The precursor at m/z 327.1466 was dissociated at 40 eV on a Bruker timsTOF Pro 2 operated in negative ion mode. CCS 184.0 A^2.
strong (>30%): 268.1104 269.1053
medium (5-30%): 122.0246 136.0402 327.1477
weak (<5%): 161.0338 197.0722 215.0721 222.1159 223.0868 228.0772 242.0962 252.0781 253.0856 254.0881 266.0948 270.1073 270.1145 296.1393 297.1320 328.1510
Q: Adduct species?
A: [M-H]-
Q: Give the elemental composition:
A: C17H20N4O3
Q: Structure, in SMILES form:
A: O=[N+]([O-])c1ccc(CN2CCc3nc[nH]c3C23CCOCC3)cc1
Q: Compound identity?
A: 5-[(4-nitrophenyl)methyl]-3,5,6,7-tetrahydrospiro[imidazo[4,5-c]pyridine-4,4'-oxane]
